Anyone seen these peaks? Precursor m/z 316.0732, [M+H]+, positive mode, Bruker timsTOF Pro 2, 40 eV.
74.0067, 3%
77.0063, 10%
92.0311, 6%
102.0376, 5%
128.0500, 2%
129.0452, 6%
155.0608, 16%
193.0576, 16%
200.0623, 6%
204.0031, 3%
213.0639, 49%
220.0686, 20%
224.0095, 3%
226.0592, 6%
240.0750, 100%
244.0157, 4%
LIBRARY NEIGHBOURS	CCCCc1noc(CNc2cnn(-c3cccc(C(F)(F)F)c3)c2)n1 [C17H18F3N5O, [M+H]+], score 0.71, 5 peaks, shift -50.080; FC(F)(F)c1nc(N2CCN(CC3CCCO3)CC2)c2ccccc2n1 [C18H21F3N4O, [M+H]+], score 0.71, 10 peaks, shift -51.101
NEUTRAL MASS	315.0653
CANDIDATE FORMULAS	C13H12F3N3OS (+1.9 ppm), C9H14N7O2PS (-2.6 ppm), C11H14F4NO3P (+3.7 ppm), C10H11ClFN7O2 (+4.0 ppm); 64 CHNOPSFCl formulas within 10 ppm
FORMULA	C13H12F3N3OS
FRAGMENTS	240.0750 C11H9F3N3+, 226.0592 C10H7F3N3+, 220.0686 C11H8F2N3+, 200.0623 C11H7FN3+, 155.0608 C10H7N2+, 129.0452 C8H5N2+, 102.0376 C4H8NS+, 77.0063 C2H5OS+
GROUPS	benzene ring; pyrimidine; trifluoromethyl
SMILES	O=S1CCN(c2nc(C(F)(F)F)nc3ccccc23)CC1
